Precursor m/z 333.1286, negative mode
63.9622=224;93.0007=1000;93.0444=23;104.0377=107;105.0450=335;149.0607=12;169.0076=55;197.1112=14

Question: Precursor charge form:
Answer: [M-H]-
Question: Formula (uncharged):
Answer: C17H22N2O3S
Question: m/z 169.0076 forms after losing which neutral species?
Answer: C11H16O
Question: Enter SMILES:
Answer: CCS(=O)(=O)Nc1ccc(NCc2ccc(C)c(OC)c2)cc1
Question: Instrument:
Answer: Bruker timsTOF Pro 2
Question: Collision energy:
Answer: 60 eV
Question: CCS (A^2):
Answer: 192.6
